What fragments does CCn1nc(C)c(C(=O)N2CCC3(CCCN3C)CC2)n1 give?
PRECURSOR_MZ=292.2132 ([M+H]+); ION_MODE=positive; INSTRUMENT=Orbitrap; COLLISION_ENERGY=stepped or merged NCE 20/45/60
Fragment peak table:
intense at m/z 138.066 [C6H8N3O+] 292.213 [C15H26N5O+].
moderate at m/z 44.049 [C2H6N+] 79.054 [C6H7+] 110.035 [C4H4N3O+] 138.128 [C9H16N+] 167.093 [C7H11N4O+].
